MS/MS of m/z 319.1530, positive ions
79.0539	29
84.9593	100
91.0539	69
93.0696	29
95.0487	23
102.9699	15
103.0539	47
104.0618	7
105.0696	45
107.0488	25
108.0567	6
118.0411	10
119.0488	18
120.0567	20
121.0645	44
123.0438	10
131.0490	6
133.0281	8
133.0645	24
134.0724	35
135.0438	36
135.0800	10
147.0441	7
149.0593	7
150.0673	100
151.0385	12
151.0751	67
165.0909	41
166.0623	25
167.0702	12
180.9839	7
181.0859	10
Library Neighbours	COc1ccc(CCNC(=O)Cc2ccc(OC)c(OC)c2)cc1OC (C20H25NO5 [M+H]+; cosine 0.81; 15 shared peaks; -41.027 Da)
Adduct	[M+H]+
Neutral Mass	318.1467
Formula	C18H22O5
Fragments	151.0751 C9H11O2+, 150.0673 C9H10O2+, 91.0539 C7H7+
Class	Stilbenes
Np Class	Shikimates and Phenylpropanoids / Stilbenoids
Smiles	COc1ccc(CCc2cc(OC)c(O)c(OC)c2)cc1OC
Name	Chrysotoxine
Main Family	Orchidaceae
Instrument	Orbitrap ID-X
Collision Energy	60% (normalized)
